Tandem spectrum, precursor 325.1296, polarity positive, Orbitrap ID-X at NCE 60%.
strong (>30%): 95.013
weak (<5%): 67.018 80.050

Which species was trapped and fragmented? [M+H]+. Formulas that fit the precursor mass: C17H16N4O3 (+0.3 ppm), C15H18F2N4S (+0.9 ppm), C12H19F3N4OS (-2.6 ppm), C12H17ClN8O (+2.9 ppm), C14H23ClF2N2S (-4.7 ppm); 25 CHNOPSFCl formulas within 5 ppm. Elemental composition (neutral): C17H16N4O3. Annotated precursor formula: C17H17N4O3+. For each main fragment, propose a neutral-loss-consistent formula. 95.013 C5H3O2+. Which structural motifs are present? amide, benzene ring, furan. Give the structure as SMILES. c1c(COc2ccccc2)nnn1C1CN(C(=O)c2ccoc2)C1.
